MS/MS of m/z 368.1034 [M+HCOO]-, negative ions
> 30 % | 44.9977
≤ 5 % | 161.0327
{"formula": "C13H17N5O3S", "rdbe": "8", "groups": "alcohol, sulfonamide, benzene ring, pyrrolidine", "smiles": "Cn1nnnc1-c1cccc(S(=O)(=O)N2CCC(CO)C2)c1", "instrument": "Orbitrap ID-X", "collision_energy": "NCE 60%"}
